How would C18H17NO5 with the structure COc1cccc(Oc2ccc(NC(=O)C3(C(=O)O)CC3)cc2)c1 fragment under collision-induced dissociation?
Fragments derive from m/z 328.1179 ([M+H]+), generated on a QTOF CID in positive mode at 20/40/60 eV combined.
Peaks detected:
mz;height;Annotation
93.0579;18;C6H7N+
95.0133;23;C5H3O2+
113.0237;49;C5H5O3+
130.0656;6;C9H8N+
168.0460;5;C11H6NO+
186.0556;27;C11H8NO2+
216.1025;100;C13H14NO2+
242.0817;7;C14H12NO3+
292.0980;5;C18H14NO3+
294.0770;21;C17H12NO4+
310.1078;99;C18H16NO4+
328.1185;22;C18H18NO5+
